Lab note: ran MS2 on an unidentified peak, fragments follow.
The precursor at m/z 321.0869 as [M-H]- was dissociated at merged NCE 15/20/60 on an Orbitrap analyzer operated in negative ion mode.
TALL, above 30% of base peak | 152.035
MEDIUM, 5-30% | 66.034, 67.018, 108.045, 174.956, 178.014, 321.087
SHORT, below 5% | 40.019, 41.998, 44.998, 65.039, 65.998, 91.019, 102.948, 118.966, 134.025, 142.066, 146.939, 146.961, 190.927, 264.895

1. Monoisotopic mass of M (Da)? 322.0954
2. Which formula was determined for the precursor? C18H13N2O4-
3. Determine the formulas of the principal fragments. 178.014 C8H4NO4-, 152.035 C7H6NO3-, 108.045 C6H6NO-
4. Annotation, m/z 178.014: C8H4NO4-
5. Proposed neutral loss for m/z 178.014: C10H9N
6. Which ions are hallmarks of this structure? 41.998 = cyanate
7. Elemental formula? C18H14N2O4
8. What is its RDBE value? 13
9. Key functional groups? carboxylic acid, phenol, urea, benzene ring
10. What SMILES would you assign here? c1cccc2ccc(NC(=O)Nc3cc(O)cc(C(=O)O)c3)cc12
11. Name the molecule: FzM1.8
